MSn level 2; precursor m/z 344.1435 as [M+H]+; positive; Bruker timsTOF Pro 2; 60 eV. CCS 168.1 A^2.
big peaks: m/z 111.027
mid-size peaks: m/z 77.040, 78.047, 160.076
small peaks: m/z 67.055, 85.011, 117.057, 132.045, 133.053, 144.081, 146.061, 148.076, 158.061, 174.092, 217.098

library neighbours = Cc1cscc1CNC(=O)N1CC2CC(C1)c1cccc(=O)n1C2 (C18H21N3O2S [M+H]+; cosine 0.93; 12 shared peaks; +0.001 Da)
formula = C18H21N3O2S
fragments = 160.076 C10H10NO+, 146.061 C9H8NO+, 111.027 C6H7S+, 78.047 C6H6+, 77.040 C6H5+
smiles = O=C(NCc1cc(C)cs1)N1CC2CC(C1)c1cccc(=O)n1C2
